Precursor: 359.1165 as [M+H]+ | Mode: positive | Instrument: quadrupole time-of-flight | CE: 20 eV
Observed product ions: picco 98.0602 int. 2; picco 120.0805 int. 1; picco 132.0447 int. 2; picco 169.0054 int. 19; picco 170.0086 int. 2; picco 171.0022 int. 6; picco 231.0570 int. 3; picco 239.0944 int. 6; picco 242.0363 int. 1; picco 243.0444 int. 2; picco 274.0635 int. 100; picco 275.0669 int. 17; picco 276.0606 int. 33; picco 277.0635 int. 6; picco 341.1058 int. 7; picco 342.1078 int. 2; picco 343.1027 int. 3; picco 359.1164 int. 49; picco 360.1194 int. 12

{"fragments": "341.1058 C19H18ClN2O2+, 274.0635 C15H13ClNO2+, 169.0054 C8H6ClO2+", "neutral_losses": "H2O (water) to 341.1058", "formula": "C19H19ClN2O3", "groups": "amide; lactam; methoxy; benzene ring; aryl chloride", "smiles": "COc1ccc(Cl)cc1C(=O)Nc1cccc(CN2CCCC2=O)c1"}
